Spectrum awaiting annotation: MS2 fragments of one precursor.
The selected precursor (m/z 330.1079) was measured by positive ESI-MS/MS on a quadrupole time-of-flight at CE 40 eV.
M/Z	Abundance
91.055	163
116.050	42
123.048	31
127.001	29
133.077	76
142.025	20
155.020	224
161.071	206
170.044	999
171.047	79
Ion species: [M+H]+
Neutral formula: C17H16FN3OS
Which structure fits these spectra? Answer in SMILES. CSc1ccc(NCc2nnc(Cc3ccccc3)o2)cc1F
